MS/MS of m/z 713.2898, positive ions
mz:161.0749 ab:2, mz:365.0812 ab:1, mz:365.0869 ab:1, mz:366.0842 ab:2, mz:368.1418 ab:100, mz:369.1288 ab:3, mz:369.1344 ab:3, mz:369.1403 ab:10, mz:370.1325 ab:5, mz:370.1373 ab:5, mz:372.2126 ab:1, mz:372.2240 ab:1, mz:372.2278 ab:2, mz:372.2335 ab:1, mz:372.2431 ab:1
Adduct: [2M+Na]+
State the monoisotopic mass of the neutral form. 345.1511
Assigned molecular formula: C18H23N3O2S
What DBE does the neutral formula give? 9
Top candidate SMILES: Cc1sc(CNC(=O)NCC2(c3ccccc3OC)CC2)nc1C
Which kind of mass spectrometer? Bruker timsTOF Pro 2
Collision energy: 20 eV
Collision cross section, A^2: 262.6
